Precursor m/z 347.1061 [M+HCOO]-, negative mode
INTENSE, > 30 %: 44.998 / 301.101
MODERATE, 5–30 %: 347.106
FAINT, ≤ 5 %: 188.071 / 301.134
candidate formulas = C9H21ClFN4O2P (+1.4 ppm), C18H19ClO2 (+1.8 ppm), C15H20ClFO3 (-2.0 ppm), C8H17ClF2N6O2 (+3.1 ppm), C16H18N2O2S (-3.3 ppm); 25 CHNOPSFCl formulas within 5 ppm
formula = C16H18N2O2S
groups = alcohol; urea; benzene ring; thiophene
smiles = O=C(NCc1cccs1)NCC1(O)CCc2ccccc21
instrument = Orbitrap ID-X
collision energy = NCE 15
